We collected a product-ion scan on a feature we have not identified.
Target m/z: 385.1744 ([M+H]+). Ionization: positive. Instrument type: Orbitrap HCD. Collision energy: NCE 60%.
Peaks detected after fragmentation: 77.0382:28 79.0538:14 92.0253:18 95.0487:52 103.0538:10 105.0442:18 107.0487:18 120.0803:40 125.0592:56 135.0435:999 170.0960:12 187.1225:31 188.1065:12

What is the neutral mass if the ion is [M+H]+? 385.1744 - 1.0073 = 384.1671 Da.
Formula: C21H24N2O5, -3.6 ppm, RDBE 11 (one of 51 candidates at 5 ppm).
The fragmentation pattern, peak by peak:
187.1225 C12H15N2+, loss of C9H10O5
135.0435 C8H7O2+, loss of C13H18N2O3; methylenedioxybenzyl or methoxybenzoyl
120.0803 C8H10N+, loss of C13H15NO5; phenylalanine immonium
95.0487 C6H7O+, loss of C15H18N2O4
Substructure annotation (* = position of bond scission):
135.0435 *C(=O)c1ccc(OC)cc1
120.0803 *NC(*)Cc1ccccc1
95.0487 *Oc1ccc(*)cc1
The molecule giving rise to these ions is O(C)c1ccc(C(=O)NCCCC(=O)NC(Cc2ccccc2)C(=O)O)cc1 (C21H24N2O5).
